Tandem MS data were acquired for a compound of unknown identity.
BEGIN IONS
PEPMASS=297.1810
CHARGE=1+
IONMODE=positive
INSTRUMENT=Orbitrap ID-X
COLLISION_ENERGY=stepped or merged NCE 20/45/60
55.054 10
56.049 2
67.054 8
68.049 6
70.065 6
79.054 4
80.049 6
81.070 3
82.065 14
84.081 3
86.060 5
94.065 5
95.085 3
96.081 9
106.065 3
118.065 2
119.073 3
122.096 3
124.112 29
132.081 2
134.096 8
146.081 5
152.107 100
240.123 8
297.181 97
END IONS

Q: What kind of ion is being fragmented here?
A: [M+H]+
Q: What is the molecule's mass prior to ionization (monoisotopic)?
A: 296.1736
Q: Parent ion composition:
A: C15H25N2O4+
Q: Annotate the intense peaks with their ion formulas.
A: 152.107 C9H14NO+, 124.112 C8H14N+, 82.065 C5H8N+
Q: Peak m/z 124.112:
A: C8H14N+
Q: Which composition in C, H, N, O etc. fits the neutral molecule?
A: C15H24N2O4
Q: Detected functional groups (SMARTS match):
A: ester; amide; alcohol; methoxy; tertiary amine; piperidine; pyrrolidine
Q: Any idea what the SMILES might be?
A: COC(=O)C1CC(O)CN1C(=O)C1CCN(C2CC2)CC1
